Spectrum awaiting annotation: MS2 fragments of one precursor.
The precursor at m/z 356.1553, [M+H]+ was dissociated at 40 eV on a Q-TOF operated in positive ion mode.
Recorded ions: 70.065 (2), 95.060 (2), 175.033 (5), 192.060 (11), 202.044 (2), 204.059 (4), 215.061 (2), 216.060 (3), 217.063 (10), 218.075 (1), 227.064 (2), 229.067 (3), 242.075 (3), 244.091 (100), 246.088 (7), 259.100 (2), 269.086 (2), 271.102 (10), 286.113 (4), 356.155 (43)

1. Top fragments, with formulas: 244.091 C13H14N3S+, 192.060 C9H10N3S+, 175.033 C9H7N2S+
2. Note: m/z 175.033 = C9H7N2S+
3. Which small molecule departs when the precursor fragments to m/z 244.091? C5H8N2O
4. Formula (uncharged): C18H21N5OS
5. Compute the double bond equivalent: 11
6. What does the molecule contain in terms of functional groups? aniline nitrogen, pyrrolidine, thiophene, pyrimidine
7. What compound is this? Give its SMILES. CC(C)c1nc(C2CCCN2c2ncnc3sc4c(c23)CCC4)no1
